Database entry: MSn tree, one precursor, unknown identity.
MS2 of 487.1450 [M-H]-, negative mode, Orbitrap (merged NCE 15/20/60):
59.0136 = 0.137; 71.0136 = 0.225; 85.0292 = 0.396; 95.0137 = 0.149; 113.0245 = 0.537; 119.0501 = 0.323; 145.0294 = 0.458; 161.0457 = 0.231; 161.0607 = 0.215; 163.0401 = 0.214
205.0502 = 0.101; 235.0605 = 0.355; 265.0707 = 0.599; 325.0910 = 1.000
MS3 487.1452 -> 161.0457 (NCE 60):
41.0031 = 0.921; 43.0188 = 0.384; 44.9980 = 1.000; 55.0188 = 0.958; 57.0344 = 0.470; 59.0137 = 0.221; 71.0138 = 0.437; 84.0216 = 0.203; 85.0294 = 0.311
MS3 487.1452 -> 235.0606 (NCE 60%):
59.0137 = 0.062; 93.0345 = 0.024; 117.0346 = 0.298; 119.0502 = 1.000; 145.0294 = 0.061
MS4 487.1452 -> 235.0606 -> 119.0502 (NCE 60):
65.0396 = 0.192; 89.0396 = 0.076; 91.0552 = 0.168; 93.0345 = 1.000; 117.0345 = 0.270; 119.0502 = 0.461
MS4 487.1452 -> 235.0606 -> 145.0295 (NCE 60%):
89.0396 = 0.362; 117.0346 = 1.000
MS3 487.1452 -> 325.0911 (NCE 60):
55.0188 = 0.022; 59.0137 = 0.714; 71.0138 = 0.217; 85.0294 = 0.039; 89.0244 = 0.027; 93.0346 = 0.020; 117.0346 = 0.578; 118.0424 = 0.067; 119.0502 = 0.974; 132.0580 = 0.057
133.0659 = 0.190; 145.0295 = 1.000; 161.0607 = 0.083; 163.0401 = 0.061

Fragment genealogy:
C21H27O13- -(C15H18O8)-> C6H9O5-
C21H27O13- -(C9H16O8)-> C12H11O5- -(C4H4O4)-> C8H7O-
C21H27O13- -(C9H16O8)-> C12H11O5- -(C3H6O3)-> C9H5O2-
C21H27O13- -(C6H10O5)-> C15H17O8-
1. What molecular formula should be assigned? C21H28O13
2. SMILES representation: O=C(C=Cc1ccc(O)cc1)OCC1OC(O)C(OC2OC(CO)C(O)C(O)C2O)C(O)C1O
